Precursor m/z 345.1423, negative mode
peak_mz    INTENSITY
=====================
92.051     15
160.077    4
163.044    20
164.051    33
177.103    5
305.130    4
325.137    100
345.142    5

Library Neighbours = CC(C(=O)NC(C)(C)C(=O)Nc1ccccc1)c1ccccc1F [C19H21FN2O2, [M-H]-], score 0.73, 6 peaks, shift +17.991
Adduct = [M-H]-
Neutral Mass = 346.1493
Formula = C19H20F2N2O2
Precursor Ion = C19H19F2N2O2-
Fragments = 325.137 C19H18FN2O2-; 305.130 C19H17N2O2-; 177.103 C10H13N2O-; 164.051 C9H7FNO-; 163.044 C9H6FNO-; 160.077 C10H10NO-; 92.051 C6H6N-
Neutral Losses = FH (hydrogen fluoride) to 325.137
Smiles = CC(C(=O)NC(C)(C)C(=O)Nc1ccccc1)c1c(F)cccc1F
Instrument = Bruker timsTOF Pro 2
Collision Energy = 20 eV
Ccs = 180.7
